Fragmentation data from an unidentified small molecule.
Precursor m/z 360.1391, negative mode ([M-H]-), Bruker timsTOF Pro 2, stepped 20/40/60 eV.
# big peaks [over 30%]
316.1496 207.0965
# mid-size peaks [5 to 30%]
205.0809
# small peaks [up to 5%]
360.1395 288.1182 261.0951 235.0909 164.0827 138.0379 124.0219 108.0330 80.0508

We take [M-H]-, so the intact neutral weighs 360.1391 + 1.0073 = 361.1464 Da.
Formula: C18H23N3O3S, +1.0 ppm, RDBE 9 (one of 76 candidates at 10 ppm).
MS2 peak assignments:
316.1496 C17H22N3OS-, loss of carbon dioxide (CO2)
108.0330 C5H4N2O-, loss of C13H18NO2S
Give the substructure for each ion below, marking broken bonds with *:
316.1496 *c1sccc1CN1CCC(Cc2nc(C3CCC3)no2)CC1
Our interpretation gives 3-({4-[(3-cyclobutyl-1,2,4-oxadiazol-5-yl)methyl]piperidin-1-yl}methyl)thiophene-2-carboxylic acid (C18H23N3O3S): C(c1nc(C2CCC2)no1)C1CCN(Cc2ccsc2C(=O)O)CC1
